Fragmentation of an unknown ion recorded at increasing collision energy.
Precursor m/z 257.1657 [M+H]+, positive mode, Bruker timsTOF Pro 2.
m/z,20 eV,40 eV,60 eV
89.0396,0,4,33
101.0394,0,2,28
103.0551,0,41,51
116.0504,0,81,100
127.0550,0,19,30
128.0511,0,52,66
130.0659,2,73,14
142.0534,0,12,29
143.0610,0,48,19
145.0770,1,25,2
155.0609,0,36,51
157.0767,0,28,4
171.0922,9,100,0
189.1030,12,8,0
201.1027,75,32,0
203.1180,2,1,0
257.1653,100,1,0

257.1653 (C16H21N2O+) is most intense at low collision energy but is overtaken by 116.0504 (C8H6N+) at high collision energy.
Fragments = 201.1027 C12H13N2O+; 189.1030 C11H13N2O+; 171.0922 C11H11N2+; 157.0767 C10H9N2+; 155.0609 C10H7N2+; 145.0770 C9H9N2+; 143.0610 C9H7N2+; 142.0534 C9H6N2+
Formula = C16H20N2O
Smiles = C(CN1CCOC(c2cccc(C#N)c2)C1)C1CC1
